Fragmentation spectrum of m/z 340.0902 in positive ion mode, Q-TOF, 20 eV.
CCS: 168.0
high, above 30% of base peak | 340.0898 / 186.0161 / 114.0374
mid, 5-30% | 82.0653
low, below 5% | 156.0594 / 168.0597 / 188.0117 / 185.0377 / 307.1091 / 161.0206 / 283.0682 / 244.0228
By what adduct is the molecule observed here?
[M+H]+
What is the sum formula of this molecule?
C13H17N5O2S2
Give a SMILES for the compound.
Cn1c(CSc2nnc(N3CCCC3)s2)cc(=O)n(C)c1=O
